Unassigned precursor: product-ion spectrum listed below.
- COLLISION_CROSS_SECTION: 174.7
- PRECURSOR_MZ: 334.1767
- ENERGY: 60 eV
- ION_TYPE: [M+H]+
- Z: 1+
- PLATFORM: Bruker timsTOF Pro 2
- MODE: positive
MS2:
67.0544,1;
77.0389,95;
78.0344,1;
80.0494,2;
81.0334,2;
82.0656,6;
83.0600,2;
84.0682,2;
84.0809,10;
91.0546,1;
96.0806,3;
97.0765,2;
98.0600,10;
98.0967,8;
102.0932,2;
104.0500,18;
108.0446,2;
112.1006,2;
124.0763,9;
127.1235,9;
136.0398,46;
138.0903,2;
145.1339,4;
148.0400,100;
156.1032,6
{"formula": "C17H23N3O4", "smiles": "CC(O)CN1CCN(C(=O)CCn2c(=O)oc3ccccc32)CC1"}
